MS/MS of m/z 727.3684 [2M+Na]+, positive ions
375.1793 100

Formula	C20H24N4O2
Instrument	Bruker timsTOF Pro 2
Collision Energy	20/40/60 eV combined
Ccs	259.6
